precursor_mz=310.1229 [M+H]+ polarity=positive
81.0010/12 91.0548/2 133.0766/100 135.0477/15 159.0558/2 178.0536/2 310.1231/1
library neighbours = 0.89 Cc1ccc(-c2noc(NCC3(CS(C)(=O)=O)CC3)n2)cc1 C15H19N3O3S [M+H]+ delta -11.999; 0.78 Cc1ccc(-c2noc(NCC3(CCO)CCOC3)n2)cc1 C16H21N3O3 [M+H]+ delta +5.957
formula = C14H19N3O3S
groups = sulfone; benzene ring
smiles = n1c(-c2ccc(C)cc2)noc1NC(C)CCS(C)(=O)=O
instrument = Bruker timsTOF Pro 2
collision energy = 20 eV
ccs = 244.1
